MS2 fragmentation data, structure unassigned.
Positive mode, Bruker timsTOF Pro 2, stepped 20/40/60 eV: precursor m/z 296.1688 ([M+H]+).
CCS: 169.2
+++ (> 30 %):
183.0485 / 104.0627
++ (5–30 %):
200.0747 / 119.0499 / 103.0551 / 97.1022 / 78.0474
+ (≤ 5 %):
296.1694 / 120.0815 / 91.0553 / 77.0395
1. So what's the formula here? C16H25NO2S
2. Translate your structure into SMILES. CCC(NCc1cccc(CS(C)(=O)=O)c1)C1CCC1
3. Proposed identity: (1-cyclobutylpropyl)({[3-(methanesulfonylmethyl)phenyl]methyl})amine
